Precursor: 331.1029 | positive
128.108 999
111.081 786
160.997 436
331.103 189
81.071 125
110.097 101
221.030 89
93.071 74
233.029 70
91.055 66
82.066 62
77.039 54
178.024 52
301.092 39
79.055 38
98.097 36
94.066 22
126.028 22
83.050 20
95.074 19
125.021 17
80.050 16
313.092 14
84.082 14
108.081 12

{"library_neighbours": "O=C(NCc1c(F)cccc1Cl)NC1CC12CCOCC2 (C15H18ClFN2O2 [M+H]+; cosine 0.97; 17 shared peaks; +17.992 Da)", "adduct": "[M+H]+", "neutral_mass": "330.0947", "candidate_formulas": "C11H18F3N2O4P (0.0 ppm), C12H18ClF3N2O3 (-0.5 ppm), C10H23ClN4O2S2 (+1.6 ppm), C15H17ClF2N2O2 (+2.9 ppm), C14H17F2N2O3P (+3.4 ppm); 75 CHNOPSFCl formulas within 10 ppm", "formula": "C15H17ClF2N2O2", "precursor_ion": "C15H18ClF2N2O2+", "smiles": "O=C(NCc1cc(F)c(Cl)cc1F)NC1CC12CCOCC2", "instrument": "Bruker timsTOF Pro 2", "collision_energy": "20/40/60 eV combined", "ccs": "170.7"}
